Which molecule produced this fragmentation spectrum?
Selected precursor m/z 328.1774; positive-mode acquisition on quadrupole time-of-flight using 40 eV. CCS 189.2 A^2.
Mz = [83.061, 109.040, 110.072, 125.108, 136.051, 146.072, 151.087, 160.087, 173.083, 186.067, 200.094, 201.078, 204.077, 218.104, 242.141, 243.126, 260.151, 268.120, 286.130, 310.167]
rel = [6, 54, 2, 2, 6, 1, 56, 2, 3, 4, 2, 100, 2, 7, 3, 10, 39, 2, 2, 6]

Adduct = [M+H]+
Precursor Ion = C17H22N5O2+
Fragments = 310.167 C17H20N5O+, 260.151 C13H18N5O+, 243.126 C13H15N4O+, 218.104 C10H12N5O+, 201.078 C10H9N4O+, 151.087 C8H11N2O+, 109.040 C5H5N2O+, 83.061 C4H7N2+
Neutral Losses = H2O (water) to 310.167
Formula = C17H21N5O2
Rdbe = 10
Name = N-(6-cyclopropaneamidopyridin-3-yl)-5-methyl-1-(propan-2-yl)-1H-pyrazole-3-carboxamide
Smiles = Cc1cc(C(=O)Nc2ccc(NC(=O)C3CC3)nc2)nn1C(C)C
